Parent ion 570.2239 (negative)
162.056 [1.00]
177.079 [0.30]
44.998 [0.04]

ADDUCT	[M+HCOO]-
FORMULA	C31H31N3O5
FRAGMENTS	177.079 C10H11NO2-, 162.056 C9H8NO2-
CLASS	Organoheterocyclic compounds > Diazanaphthalenes > Benzodiazines
GROUPS	amide; lactam; methoxy; aniline nitrogen; benzene ring; furan
SMILES	N1(Cc2ccco2)C(=O)c2ccccc2NC1c1ccc(OC)c(COc2c(C)cc(NC(C)=O)cc2C)c1
INSTRUMENT	Orbitrap ID-X
COLLISION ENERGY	60% (normalized)
